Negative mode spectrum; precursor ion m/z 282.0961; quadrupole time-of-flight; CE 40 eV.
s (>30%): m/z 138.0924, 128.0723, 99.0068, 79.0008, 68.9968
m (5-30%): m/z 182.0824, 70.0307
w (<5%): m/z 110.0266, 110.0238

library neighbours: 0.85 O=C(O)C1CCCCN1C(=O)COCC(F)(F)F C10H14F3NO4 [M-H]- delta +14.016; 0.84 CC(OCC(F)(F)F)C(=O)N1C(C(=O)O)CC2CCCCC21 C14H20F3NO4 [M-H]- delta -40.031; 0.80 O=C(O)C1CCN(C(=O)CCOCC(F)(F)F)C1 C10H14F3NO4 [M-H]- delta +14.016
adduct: [M-H]-
neutral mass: 283.1031
formula: C11H16F3NO4
precursor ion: C11H15F3NO4-
smiles: CC1(C(=O)O)CCN(C(=O)CCOCC(F)(F)F)C1
